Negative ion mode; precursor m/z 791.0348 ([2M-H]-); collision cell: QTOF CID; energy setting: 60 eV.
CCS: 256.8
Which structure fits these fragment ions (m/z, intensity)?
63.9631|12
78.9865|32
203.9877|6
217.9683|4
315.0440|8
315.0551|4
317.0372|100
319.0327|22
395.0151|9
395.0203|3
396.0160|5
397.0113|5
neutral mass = 396.0217
formula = C13H17ClN2O6S2
fragments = 78.9865 CH3O2S-; 63.9631 O2S-
rdbe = 6
smiles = CS(=O)(=O)N(CC(=O)O)CC1CN(C(=O)c2ccc(Cl)s2)CCO1
